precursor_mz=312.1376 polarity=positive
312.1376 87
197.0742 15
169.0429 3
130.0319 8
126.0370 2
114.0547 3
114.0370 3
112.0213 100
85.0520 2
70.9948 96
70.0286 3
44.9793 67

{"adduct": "[M+H]+", "formula": "C14H21N3O3S", "fragments": "197.0742 C9H13N2OS+; 169.0429 C7H9N2OS+; 112.0213 C5H6NS+", "rdbe": "6", "groups": "amide, tertiary amine, morpholine, thiazole", "smiles": "N1(C(=O)C2CN(Cc3csc(C)n3)CCO2)CCOCC1", "instrument": "Orbitrap ID-X, MSn scans merged into one pseudo-MS2", "collision_energy": "stepped or merged NCE 20/40/45/60"}
